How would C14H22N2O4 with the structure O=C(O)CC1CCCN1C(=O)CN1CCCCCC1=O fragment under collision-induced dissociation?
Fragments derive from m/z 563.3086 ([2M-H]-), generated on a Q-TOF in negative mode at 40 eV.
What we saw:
strong (>30%): 237.1608 281.1502
medium (5-30%): 128.0732 169.1040
CCS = 232.7
